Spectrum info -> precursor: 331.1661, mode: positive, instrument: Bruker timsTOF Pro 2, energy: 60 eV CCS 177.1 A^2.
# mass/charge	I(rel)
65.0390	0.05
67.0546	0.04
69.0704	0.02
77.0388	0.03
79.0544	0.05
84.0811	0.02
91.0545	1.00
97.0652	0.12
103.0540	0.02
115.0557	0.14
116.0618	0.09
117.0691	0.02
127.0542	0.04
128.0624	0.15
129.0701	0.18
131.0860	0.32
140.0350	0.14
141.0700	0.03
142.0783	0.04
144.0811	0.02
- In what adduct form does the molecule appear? [M+H]+
- Proposed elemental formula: C18H22N2O4
- Are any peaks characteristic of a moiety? 91.0545 = benzyl/tropylium
- Degrees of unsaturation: 9
- Top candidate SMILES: COCc1cc(C(=O)N2CCCC2(CO)Cc2ccccc2)no1
